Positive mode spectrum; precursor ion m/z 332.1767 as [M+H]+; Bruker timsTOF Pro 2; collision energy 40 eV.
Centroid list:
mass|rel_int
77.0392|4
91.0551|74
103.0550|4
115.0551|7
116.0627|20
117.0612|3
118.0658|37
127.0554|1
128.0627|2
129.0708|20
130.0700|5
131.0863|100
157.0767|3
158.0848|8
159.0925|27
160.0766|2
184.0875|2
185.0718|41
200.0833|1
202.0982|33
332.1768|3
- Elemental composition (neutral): C21H21N3O
- In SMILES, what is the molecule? Cc1c(C(=O)NC(c2ccccc2)C2CC2)cnn1-c1ccccc1
